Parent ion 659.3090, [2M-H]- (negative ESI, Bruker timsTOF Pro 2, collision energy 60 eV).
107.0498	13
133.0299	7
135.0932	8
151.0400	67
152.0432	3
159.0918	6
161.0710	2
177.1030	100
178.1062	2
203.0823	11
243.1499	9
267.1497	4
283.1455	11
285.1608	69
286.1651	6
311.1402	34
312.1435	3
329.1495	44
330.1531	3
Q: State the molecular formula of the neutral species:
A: C18H22N2O4
Q: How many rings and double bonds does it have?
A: 9
Q: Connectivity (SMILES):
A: CC(=O)Nc1c(C)ccc(NC(=O)C2CC=CCC2C(=O)O)c1C
